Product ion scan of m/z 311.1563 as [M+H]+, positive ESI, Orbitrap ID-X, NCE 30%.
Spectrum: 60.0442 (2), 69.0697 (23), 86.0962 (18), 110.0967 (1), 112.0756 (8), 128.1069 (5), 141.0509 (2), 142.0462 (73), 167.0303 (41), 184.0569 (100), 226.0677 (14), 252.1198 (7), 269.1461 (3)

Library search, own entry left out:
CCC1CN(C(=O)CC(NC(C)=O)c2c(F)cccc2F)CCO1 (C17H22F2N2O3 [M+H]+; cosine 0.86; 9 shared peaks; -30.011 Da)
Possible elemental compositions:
C16H20F2N2O2 (-0.8 ppm), C19H22N2S (-4.3 ppm), C11H23FN4O3S (+4.9 ppm); 17 CHNOPSFCl formulas within 5 ppm
What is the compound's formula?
C16H20F2N2O2
Proposed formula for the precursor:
C16H21F2N2O2+
Top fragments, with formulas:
184.0569 C9H8F2NO+, 167.0303 C9H5F2O+, 142.0462 C7H6F2N+
Key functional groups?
amide, benzene ring, aryl fluoride
Identify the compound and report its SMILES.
c1(C(CC(=O)NC2CCCC2)NC(C)=O)c(F)cccc1F
